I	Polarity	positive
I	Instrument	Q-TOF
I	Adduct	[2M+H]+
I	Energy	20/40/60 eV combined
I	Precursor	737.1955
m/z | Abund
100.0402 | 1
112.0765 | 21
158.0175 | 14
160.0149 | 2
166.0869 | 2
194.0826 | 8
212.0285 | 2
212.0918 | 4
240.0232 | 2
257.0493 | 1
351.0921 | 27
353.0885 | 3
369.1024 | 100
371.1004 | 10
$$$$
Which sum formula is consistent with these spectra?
C17H18ClFN2O4
Substructure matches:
carboxylic acid; amide; lactam; benzene ring; aryl fluoride; aryl chloride
SMILES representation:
O=C(O)CC1CC(NC(=O)C2CC(=O)N(c3ccc(Cl)c(F)c3)C2)C1
